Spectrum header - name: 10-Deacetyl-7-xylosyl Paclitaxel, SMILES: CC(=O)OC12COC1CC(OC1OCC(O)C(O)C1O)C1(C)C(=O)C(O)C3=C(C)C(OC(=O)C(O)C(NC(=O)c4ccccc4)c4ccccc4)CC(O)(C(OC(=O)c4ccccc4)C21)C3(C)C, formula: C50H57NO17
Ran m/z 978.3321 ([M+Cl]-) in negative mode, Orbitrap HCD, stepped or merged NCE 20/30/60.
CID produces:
**HIGH** 121.029 [C7H5O2-] 284.092 [C16H14NO4-]
**MID** 72.993 238.086 [C15H12NO2-]
**LOW** 71.013 89.024 [C3H5O3-] 119.049 120.045 [C7H6NO-] 210.091 266.082 [C16H12NO3-] 319.154 326.104
